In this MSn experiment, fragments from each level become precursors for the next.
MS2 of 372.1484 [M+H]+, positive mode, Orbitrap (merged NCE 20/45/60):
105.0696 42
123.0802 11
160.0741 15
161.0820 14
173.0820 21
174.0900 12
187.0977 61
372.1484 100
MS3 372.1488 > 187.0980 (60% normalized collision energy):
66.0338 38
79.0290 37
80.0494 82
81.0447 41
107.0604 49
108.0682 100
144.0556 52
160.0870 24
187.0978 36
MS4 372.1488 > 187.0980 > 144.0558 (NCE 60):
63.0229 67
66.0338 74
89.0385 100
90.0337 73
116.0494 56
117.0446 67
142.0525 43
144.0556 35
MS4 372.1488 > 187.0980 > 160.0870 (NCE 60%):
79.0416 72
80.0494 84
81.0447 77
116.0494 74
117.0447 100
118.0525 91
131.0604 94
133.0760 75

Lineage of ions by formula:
C18H22N5O2S+ -(C8H11NO2S)-> C10H11N4+ -(C2H5N)-> C8H6N3+
C18H22N5O2S+ -(C8H11NO2S)-> C10H11N4+ -(CHN)-> C9H10N3+
Q: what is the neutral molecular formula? C18H21N5O2S. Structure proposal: Cc1ccc(C)c(S(=O)(=O)NCCNc2ccc(-n3cccc3)nn2)c1.
